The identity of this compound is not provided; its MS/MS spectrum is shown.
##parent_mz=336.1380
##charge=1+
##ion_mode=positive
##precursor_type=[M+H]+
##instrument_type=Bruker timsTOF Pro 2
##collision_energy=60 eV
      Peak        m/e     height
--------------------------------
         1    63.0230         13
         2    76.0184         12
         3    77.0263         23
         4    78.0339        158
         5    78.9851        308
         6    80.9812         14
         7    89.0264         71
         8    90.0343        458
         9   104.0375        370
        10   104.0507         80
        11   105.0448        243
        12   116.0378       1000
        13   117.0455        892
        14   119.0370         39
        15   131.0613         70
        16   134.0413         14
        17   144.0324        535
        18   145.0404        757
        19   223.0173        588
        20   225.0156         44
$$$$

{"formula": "C16H21N3O3S", "smiles": "CC(C)C1CCCN1C(=O)c1nc(S(C)(=O)=O)n2ccccc12"}
